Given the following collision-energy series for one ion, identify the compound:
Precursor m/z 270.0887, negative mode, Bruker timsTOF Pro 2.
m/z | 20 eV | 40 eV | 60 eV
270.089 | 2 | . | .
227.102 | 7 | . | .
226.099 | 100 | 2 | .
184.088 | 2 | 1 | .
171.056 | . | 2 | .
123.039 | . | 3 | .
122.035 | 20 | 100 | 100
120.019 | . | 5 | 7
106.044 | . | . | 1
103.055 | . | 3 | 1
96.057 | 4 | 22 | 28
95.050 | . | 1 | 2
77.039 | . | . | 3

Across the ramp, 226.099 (C13H12N3O-) is the base peak at the low end and 122.035 (C5H4N3O-) at the high end.
Adduct	[M-H]-
Fragments	226.099 C13H12N3O-, 122.035 C5H4N3O-, 96.057 C4H6N3-
Formula	C14H13N3O3
Smiles	Cc1cc(NC(=O)C2Cc3ccccc3C(=O)O2)[nH]n1
Name	N-(3-methyl-1H-pyrazol-5-yl)-1-oxo-3,4-dihydro-1H-2-benzopyran-3-carboxamide
